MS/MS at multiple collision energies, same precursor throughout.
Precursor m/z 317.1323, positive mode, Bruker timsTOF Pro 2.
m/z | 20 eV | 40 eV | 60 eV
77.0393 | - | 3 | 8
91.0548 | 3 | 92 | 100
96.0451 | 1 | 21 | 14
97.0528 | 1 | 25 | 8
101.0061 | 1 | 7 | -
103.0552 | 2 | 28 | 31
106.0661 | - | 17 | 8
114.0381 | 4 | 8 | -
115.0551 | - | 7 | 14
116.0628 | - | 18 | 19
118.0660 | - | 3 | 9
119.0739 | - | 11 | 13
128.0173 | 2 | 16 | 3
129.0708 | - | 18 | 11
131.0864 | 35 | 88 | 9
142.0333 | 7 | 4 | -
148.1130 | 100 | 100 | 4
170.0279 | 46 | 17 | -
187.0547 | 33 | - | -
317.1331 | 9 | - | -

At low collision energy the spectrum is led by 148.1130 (C10H14N+); at high energy, 91.0548 (C7H7+) takes over.
Question: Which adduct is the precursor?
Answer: [M+H]+
Question: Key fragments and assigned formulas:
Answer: 170.0279 C7H8NO2S+; 148.1130 C10H14N+; 131.0864 C10H11+; 129.0708 C10H9+; 128.0173 C5H6NOS+; 119.0739 C8H9N+; 116.0628 C9H8+; 115.0551 C9H7+
Question: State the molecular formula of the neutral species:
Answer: C17H20N2O2S
Question: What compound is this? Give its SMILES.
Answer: Cc1cc(CSCC(=O)NCC2(c3ccccc3)CC2)on1
